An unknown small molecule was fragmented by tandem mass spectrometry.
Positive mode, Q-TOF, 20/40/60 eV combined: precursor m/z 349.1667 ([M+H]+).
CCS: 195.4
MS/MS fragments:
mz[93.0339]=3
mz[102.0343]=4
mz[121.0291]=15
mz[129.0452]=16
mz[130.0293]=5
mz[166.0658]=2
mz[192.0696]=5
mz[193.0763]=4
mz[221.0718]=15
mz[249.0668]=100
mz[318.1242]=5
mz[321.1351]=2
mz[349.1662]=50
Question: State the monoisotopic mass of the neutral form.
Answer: 348.1586
Question: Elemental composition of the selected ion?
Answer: C20H21N4O2+
Question: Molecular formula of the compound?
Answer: C20H20N4O2
Question: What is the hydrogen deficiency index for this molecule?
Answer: 13
Question: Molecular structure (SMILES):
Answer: CNC1CCN(C(=O)c2ccc(-n3cnc4ccccc4c3=O)cc2)C1
